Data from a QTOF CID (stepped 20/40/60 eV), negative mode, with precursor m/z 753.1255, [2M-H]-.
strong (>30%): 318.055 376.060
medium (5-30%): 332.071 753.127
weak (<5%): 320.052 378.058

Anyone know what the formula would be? C18H16ClNO6
Fragment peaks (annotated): 376.060 C18H15ClNO6-; 318.055 C16H13ClNO4-
Can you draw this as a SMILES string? O=C(O)COc1cccc(CNC(=O)c2cc(Cl)c3c(c2)OCCO3)c1
